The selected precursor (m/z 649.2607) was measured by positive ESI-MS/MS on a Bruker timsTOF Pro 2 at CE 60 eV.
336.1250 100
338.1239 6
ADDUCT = [2M+Na]+
NEUTRAL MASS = 313.1348
FORMULA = C15H23NO4S
FRAGMENTS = 336.1250 C15H23NNaO4S+
